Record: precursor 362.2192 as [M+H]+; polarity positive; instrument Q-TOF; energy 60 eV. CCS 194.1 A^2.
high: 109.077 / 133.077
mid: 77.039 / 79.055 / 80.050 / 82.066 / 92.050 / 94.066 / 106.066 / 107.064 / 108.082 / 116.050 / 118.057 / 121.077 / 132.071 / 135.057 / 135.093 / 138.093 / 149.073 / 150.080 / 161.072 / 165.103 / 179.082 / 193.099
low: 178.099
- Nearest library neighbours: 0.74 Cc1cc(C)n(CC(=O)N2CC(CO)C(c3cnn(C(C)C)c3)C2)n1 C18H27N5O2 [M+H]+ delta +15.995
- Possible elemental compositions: C18H27N5O3 (+1.5 ppm), C13H27F4N5O2 (+5.1 ppm), C18H27F4N3 (-6.1 ppm), C16H26F3N5O (+8.2 ppm); 25 CHNOPSFCl formulas within 10 ppm
- Elemental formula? C18H27N5O3
- Fragment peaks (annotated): 161.072 C9H9N2O+; 135.057 C7H7N2O+; 133.077 C8H9N2+; 132.071 C8H8N2+; 121.077 C7H9N2+; 109.077 C6H9N2+; 92.050 C6H6N+; 80.050 C5H6N+
- Structure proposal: COCCn1nc2c(c1C(=O)NCc1[nH]nc(C)c1C)CC(C)OC2C
